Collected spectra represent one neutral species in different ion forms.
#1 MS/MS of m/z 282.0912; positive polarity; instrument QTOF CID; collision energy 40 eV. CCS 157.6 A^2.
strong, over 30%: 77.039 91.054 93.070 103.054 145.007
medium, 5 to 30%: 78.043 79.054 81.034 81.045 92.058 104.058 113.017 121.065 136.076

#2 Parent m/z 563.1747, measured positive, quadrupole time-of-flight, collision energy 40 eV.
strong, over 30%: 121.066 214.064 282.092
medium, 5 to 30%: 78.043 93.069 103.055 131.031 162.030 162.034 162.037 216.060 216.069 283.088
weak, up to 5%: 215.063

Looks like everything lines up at 281.0839 from 282.0912 as [M+H]+; 281.0837 from 563.1747 as [2M+H]+ neutral.
Q: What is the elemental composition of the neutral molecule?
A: C12H15N3O3S
Q: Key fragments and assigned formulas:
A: from the [2M+H]+ precursor, 214.064 C8H12N3O2S+, 121.066 C8H9O+, 103.055 C8H7+, 93.069 C7H9+
Q: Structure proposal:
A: Cn1cnc(S(=O)(=O)N2CCCC2c2ccco2)c1
